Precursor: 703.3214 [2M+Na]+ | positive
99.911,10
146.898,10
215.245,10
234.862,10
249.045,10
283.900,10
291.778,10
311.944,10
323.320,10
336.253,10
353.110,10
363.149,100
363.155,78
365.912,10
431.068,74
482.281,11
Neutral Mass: 340.1648
Formula: C17H20N6O2
Fragments: 363.155 C17H20N6NaO2+
Smiles: COc1cccc(CN2CC(OC)CC2c2nnc3cnccn23)n1
Instrument: Bruker timsTOF Pro 2
Collision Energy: 20/40/60 eV combined
Ccs: 239.9
